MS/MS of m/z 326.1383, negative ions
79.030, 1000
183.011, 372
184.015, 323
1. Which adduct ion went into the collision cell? [M+Cl]-
2. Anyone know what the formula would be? C14H21N5O2
3. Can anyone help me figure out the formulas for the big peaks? 79.030 C4H3N2-
4. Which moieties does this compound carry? amide, tertiary amine, piperidine
5. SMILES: CN(C)C(=O)CN1CCC(NC(=O)c2ccnnc2)CC1
6. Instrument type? Orbitrap ID-X
7. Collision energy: NCE 60
